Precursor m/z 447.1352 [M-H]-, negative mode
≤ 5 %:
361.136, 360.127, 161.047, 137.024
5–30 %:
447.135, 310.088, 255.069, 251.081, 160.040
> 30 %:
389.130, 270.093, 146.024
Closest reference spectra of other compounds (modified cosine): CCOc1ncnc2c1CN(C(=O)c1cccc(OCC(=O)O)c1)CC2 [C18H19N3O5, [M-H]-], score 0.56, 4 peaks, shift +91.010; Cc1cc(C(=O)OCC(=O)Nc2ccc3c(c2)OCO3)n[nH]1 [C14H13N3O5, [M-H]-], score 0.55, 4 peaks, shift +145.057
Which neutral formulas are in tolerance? C28H26ClFS (-0.7 ppm), C15H19F3N8O5 (-1.3 ppm), C25H21FN2O5 (-2.2 ppm), C22H21N6O3P (+2.7 ppm), C23H29ClN2OS2 (+3.3 ppm); 135 CHNOPSFCl formulas within 5 ppm
So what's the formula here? C25H21FN2O5
Write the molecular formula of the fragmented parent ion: C25H20FN2O5-
Substructures: amide, lactam, benzene ring, aryl fluoride
Predicted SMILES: O=C(COc1cccc2c1CCN(Cc1ccc(F)cc1)C2=O)Nc1ccc2c(c1)OCO2
Instrument: Orbitrap ID-X
Energy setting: merged NCE 20/30/60
